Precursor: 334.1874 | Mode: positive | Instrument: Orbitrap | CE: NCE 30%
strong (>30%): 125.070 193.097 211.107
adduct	[M+H]+
formula	C16H23N5O3
groups	amide; lactam; pyrazole
smiles	CC1=NNC(=O)C1CCNC(=O)c1nn(C)c2c1CC(C)OC2C
